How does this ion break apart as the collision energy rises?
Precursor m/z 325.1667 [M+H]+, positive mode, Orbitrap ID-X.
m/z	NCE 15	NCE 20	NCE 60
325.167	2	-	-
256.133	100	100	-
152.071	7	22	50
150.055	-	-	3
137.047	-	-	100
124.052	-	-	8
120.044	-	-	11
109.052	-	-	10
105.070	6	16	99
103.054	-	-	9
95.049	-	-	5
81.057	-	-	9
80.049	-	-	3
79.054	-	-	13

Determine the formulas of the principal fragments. 256.133 C16H18NO2+; 152.071 C8H10NO2+; 120.044 C7H6NO+; 105.070 C8H9+; 79.054 C6H7+. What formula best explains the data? C18H20N4O2. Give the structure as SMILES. COc1cc(CNn2cnnc2)ccc1OCCc1ccccc1.
